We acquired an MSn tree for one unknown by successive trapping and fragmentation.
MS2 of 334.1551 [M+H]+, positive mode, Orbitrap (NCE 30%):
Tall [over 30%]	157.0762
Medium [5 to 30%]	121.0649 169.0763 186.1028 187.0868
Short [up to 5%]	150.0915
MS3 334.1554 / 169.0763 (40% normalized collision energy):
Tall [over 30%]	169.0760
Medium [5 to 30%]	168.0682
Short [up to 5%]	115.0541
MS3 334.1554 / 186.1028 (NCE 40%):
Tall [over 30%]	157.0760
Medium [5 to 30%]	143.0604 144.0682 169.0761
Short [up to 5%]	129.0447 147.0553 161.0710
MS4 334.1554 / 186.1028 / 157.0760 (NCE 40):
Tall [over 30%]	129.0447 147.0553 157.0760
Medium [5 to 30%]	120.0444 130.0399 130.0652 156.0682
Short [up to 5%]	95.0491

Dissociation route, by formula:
C20H20N3O2+, minus C9H11NO2 gives C11H9N2+
C20H20N3O2+, minus C9H8O2 gives C11H12N3+, minus CH3N gives C10H9N2+
{"formula": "C20H19N3O2", "smiles": "COc1ccc(CC(=O)N2CC(c3cnc4ccccc4n3)C2)cc1"}
